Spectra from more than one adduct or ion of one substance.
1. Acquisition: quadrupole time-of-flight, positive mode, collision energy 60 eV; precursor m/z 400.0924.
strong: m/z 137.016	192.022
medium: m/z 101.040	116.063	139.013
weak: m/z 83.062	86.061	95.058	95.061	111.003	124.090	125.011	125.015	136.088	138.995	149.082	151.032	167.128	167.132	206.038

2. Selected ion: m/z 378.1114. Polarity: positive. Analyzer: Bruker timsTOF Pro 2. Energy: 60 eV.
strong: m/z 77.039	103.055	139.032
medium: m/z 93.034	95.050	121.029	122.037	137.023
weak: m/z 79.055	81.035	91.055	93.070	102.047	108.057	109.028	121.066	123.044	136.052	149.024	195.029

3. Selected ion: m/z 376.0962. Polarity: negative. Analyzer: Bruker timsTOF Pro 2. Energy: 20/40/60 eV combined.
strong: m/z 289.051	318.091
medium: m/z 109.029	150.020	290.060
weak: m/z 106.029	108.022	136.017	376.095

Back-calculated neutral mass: 377.1032 from 400.0924 as [M+Na]+, 377.1041 from 378.1114 as [M+H]+, 377.1035 from 376.0962 as [M-H]-.
Predicted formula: C19H20ClNO5
Major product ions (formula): from the [M-H]- precursor, 318.091 C17H17ClNO3-, 290.060 C15H13ClNO3-
Report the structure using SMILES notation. CCOc1cc(C(=O)NC(C)c2cccc(Cl)c2)ccc1OCC(=O)O
